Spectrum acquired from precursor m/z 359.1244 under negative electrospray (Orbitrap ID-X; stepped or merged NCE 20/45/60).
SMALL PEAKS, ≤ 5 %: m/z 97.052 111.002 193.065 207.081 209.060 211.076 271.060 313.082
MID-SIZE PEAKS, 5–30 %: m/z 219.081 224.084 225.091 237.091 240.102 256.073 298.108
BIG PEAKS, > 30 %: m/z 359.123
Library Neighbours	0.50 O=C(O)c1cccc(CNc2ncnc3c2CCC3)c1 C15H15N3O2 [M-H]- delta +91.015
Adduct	[M-H]-
Formula	C18H20N2O6
Class	Organic acids and derivatives > Carboxylic acids and derivatives > Amino acids, peptides, and analogues
Smiles	c1cc(CC(N)C(=O)O)cc(-c2cc(CC(N)C(=O)O)ccc2O)c1O
Name	L,L-dityrosine
